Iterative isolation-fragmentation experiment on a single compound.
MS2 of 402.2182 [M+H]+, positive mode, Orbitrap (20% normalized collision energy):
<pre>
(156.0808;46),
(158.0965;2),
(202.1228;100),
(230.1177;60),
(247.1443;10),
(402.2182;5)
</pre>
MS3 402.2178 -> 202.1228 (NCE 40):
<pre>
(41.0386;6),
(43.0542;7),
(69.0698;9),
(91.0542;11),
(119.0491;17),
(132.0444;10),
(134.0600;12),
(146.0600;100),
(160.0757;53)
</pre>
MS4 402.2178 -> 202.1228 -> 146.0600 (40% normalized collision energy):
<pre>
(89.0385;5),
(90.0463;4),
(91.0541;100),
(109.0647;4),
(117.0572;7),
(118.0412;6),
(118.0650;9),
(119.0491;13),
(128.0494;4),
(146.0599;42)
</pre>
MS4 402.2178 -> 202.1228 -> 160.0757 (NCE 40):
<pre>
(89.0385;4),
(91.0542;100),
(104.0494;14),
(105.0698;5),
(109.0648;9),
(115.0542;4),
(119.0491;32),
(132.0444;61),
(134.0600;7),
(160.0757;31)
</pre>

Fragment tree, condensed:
C25H28N3O2+ -(C12H12N2O)-> C13H16NO+ -(C4H8)-> C9H8NO+
C25H28N3O2+ -(C12H12N2O)-> C13H16NO+ -(C3H6)-> C10H10NO+
What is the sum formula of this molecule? C25H27N3O2. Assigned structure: CC(C)CC(C(=O)N1CCc2[nH]c3ccccc3c2C1)N1Cc2ccccc2C1=O.
